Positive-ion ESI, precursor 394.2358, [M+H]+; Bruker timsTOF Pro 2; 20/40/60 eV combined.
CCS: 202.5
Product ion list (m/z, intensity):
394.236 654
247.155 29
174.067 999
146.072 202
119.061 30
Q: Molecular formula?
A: C21H27N7O
Q: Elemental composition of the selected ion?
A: C21H28N7O+
Q: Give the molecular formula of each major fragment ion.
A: 174.067 C9H8N3O+; 146.072 C8H8N3+; 119.061 C7H7N2+
Q: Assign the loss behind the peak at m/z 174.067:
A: C12H20N4
Q: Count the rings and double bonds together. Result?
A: 12
Q: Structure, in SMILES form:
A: Cc1nn(C)c2ncc(C(=O)N3CCCC(c4nnc5n4CCCCC5)C3)cc12
